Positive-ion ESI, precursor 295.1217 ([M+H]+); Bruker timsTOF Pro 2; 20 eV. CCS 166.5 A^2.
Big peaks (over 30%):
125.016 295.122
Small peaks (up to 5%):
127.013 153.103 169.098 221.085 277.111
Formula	C15H19ClN2O2
Fragments	153.103 C8H13N2O+, 125.016 C7H6Cl+
Diagnostic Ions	125.016 = chlorobenzyl
Name	1-[(4-chlorophenyl)methoxy]-3-(3,5-dimethyl-1H-pyrazol-1-yl)propan-2-ol
Smiles	c1cc(COCC(O)Cn2nc(C)cc2C)ccc1Cl
